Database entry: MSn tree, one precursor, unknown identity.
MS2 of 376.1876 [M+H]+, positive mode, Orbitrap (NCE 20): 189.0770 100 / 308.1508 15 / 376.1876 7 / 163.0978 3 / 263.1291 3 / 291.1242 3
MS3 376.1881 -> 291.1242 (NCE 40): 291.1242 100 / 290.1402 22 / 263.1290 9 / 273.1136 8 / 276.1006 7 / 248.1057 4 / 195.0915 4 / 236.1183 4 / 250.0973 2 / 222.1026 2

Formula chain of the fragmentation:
C20H22N7O+ -(C3H7N3)-> C17H15N4O+
formula: C20H21N7O
smiles: Cn1cc(-c2nn(C)cc2C(=O)NCc2cccc(Cn3cccn3)c2)cn1
